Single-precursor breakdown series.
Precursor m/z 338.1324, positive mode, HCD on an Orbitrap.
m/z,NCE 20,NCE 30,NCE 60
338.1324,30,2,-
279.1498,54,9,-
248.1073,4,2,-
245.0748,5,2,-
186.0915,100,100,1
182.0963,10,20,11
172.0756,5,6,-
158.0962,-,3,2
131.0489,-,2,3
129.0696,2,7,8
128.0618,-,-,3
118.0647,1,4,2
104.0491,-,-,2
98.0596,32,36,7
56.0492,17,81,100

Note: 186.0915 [C12H12NO+] is the top peak at low CE, replaced by 56.0492 [C3H6N+] once the energy is high.
- What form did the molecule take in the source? [M+H]+
- From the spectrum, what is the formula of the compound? C19H19N3OS
- Assigned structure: CC1=C(C(=O)Nc2ccccc2)C(c2ccccc2)NC(=S)N1C
